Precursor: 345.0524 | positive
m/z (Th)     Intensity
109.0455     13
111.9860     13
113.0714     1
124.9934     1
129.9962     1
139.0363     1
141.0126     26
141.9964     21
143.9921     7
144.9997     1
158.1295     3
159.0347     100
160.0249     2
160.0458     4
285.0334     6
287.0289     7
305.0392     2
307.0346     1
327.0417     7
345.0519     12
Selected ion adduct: [M+H]+. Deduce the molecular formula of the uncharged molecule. C14H11F3N2O3S. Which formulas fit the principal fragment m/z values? 327.0417 C14H10F3N2O2S+, 287.0289 C14H8FN2O2S+, 285.0334 C14H9N2O3S+. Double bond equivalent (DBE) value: 9. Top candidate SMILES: O=C(Cc1ccccc1C(F)(F)F)NCc1nc(C(=O)O)cs1. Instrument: Bruker timsTOF Pro 2. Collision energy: stepped 20/40/60 eV. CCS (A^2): 169.4.
